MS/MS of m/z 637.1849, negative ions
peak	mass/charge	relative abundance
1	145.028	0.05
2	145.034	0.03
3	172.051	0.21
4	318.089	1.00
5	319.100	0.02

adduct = [2M-H]-
formula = C18H13N3O3
fragments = 318.089 C18H12N3O3-; 172.051 C9H6N3O-
smiles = O=c1cc(C(=O)NCc2nc3ccccc3[nH]2)oc2ccccc12
instrument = Bruker timsTOF Pro 2
collision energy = stepped 20/40/60 eV
ccs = 236.6
